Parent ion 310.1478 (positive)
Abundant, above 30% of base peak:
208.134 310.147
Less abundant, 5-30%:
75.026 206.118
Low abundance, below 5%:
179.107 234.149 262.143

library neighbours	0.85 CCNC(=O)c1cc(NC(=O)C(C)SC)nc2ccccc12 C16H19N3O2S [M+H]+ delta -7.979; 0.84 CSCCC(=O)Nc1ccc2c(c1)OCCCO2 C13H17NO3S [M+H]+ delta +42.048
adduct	[M+H]+
formula	C16H23NO3S
precursor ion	C16H24NO3S+
rdbe	6
smiles	c1c2c(cc(OC)c1OC)CCN(C(=O)C(C)SC)CC2
instrument	Bruker timsTOF Pro 2
collision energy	20 eV
ccs	167.3
